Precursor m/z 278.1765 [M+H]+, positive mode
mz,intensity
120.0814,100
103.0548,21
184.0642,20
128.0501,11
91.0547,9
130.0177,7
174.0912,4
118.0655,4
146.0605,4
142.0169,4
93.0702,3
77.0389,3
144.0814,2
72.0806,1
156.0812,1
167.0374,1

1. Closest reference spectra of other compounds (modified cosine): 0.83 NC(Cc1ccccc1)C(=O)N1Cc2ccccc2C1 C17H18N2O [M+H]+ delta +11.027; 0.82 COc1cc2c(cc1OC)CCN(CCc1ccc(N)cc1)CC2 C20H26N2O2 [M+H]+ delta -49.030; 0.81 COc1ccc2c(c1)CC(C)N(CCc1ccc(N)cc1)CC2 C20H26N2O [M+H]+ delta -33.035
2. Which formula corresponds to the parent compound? C16H23NO3
3. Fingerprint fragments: 91.0547 = benzyl/tropylium; 77.0389 = phenyl
4. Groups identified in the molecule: amide; methoxy; benzene ring; morpholine
5. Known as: 1-(5,5-dimethyl-2-phenylmorpholin-4-yl)-3-methoxypropan-1-one
6. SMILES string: COCCC(=O)N1CC(c2ccccc2)OCC1(C)C
7. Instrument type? Bruker timsTOF Pro 2
8. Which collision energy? 40 eV
9. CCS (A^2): 163.5
